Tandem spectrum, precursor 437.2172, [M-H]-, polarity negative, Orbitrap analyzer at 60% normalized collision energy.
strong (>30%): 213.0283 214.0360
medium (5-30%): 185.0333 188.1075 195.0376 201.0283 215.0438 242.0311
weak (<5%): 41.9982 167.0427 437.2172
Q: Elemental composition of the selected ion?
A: C22H28F3N4O2-
Q: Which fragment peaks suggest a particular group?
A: 41.9982 = cyanate
Q: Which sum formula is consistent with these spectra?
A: C22H29F3N4O2
Q: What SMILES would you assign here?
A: C1CCN(C(C)C(=O)N2CC(=O)Nc3cc(C(F)(F)F)ccc32)CC12CCN(C)CC2
